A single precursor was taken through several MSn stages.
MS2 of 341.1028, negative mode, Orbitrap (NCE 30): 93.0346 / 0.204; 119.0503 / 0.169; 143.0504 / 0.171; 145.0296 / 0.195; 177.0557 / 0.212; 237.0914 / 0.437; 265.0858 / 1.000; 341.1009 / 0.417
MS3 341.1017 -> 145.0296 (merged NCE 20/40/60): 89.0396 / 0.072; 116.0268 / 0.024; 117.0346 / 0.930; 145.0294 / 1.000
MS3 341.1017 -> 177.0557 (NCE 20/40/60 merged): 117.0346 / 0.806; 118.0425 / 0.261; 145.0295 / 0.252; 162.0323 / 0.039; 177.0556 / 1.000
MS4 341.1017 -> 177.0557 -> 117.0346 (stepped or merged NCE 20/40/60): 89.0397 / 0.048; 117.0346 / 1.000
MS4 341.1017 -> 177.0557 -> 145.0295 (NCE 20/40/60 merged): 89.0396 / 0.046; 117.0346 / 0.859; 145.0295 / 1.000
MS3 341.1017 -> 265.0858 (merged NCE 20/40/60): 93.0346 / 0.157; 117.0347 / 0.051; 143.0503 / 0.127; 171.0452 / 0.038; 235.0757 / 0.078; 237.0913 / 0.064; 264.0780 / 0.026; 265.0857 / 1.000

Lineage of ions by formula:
C19H17O6- -(C10H12O4)-> C9H5O2-
C19H17O6- -(C9H8O3)-> C10H9O3- -(C2H4O2)-> C8H5O-
C19H17O6- -(C9H8O3)-> C10H9O3- -(CH4O)-> C9H5O2-
C19H17O6- -(C2H4O3)-> C17H13O3-
Ionization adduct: [M-H]-. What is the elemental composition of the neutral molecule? C19H18O6. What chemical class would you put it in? Phenols / 1-hydroxy-2-unsubstituted benzenoids. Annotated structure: COC(=O)C1C(c2ccc(O)cc2)C(C(=O)O)C1c1ccc(O)cc1.
